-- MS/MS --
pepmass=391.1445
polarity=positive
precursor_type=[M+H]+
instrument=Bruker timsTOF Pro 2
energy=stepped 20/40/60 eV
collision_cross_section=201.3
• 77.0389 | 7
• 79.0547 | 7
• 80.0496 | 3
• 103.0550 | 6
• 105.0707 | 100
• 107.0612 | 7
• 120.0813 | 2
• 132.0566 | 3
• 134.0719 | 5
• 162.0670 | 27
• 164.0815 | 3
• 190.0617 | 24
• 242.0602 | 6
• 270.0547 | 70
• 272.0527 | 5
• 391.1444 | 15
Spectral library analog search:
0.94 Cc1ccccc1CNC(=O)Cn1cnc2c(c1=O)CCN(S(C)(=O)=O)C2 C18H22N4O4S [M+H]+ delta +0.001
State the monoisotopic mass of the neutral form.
390.1362
Molecular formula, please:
C18H22N4O4S
Are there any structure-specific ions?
77.0389 = phenyl
Moieties:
amide; sulfonamide; benzene ring; pyrimidine
Output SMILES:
Cc1ccc(CNC(=O)Cn2cnc3c(c2=O)CCN(S(C)(=O)=O)C3)cc1
